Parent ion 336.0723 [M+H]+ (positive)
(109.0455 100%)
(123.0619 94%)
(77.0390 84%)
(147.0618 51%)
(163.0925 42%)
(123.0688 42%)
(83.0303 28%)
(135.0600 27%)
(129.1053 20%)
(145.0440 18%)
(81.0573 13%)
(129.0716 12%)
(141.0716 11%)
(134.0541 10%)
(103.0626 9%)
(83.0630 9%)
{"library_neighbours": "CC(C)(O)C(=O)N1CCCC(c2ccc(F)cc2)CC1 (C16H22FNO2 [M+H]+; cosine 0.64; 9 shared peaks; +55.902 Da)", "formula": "C13H15F2NO5S", "groups": "carboxylic acid, sulfonamide, benzene ring, aryl fluoride", "smiles": "O=C(O)CC1(NS(=O)(=O)c2cc(F)ccc2F)CCOCC1", "instrument": "Bruker timsTOF Pro 2", "collision_energy": "60 eV"}
